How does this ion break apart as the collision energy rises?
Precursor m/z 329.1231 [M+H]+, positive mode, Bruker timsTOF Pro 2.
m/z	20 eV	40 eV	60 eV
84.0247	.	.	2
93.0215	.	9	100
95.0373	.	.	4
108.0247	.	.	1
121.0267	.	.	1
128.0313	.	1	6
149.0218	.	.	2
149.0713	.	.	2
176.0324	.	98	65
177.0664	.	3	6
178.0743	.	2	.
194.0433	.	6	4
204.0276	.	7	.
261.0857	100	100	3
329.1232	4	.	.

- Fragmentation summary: 261.0857 C11H12F3N2O2+; 176.0324 C7H5F3NO+
- Empirical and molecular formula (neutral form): C14H15F3N4O2
- Structure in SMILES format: CN(CCn1cccn1)C(=O)c1cccc(OCC(F)(F)F)n1
